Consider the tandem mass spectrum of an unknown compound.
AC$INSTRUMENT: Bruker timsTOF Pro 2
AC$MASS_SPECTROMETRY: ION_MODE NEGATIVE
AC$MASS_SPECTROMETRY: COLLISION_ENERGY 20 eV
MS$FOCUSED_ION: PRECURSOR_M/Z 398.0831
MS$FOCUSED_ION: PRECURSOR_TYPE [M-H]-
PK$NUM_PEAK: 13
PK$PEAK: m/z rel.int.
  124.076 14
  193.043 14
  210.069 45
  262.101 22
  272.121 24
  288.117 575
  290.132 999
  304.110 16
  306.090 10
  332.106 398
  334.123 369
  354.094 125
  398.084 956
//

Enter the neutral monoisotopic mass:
399.0907
Propose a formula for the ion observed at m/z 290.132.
C17H21ClNO-
Write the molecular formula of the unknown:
C18H22ClNO5S
Functional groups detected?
carboxylic acid, amide, benzene ring, aryl chloride
Write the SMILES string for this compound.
CC(C)(Cc1cccc(Cl)c1)C(=O)N1CC2(C1)C(C(=O)O)CCS2(=O)=O
